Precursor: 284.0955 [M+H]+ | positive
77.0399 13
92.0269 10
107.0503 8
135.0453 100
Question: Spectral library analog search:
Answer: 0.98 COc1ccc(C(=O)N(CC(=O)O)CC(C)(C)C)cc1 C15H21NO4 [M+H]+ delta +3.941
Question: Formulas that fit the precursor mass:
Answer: C13H17NO4S (+1.4 ppm), C10H18FNO5S (-2.6 ppm), C8H18ClN5O2S (+4.4 ppm), C14H18FNS2 (+6.2 ppm); 27 CHNOPSFCl formulas within 10 ppm
Question: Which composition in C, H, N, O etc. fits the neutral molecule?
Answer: C13H17NO4S
Question: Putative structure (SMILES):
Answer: COc1ccc(C(=O)NC(CCSC)C(=O)O)cc1
Question: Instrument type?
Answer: Bruker timsTOF Pro 2
Question: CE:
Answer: stepped 20/40/60 eV
Question: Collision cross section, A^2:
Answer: 163.0
